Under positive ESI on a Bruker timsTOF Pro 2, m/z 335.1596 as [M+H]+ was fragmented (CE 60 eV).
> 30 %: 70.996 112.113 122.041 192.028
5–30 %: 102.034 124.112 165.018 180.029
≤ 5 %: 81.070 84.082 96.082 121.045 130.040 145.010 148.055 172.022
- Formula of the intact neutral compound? C18H23FN2OS
- Write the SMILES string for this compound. c1(CN2CCCCCC2CCO)csc(-c2ccccc2F)n1
- Name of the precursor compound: 2-(1-{[2-(2-fluorophenyl)-1,3-thiazol-4-yl]methyl}azepan-2-yl)ethan-1-ol
